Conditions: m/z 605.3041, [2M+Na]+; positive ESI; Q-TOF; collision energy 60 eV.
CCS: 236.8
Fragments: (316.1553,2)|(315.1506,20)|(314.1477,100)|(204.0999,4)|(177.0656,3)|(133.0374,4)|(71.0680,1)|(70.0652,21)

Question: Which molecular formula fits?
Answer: C15H21N3O3
Question: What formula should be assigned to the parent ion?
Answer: C30H42N6NaO6+
Question: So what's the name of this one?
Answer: 1-[2-(5-cyclopropyl-1,2,4-oxadiazol-3-yl)pyrrolidin-1-yl]-2-(oxolan-2-yl)ethan-1-one
Question: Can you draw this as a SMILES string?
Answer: C1CC1c1nc(C2CCCN2C(=O)CC2CCCO2)no1
